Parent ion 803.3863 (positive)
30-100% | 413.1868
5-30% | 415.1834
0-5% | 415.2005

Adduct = [2M+Na]+
Formula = C21H30N2O3S
Fragments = 413.1868 C21H30N2NaO3S+
Instrument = Bruker timsTOF Pro 2
Collision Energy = 20 eV
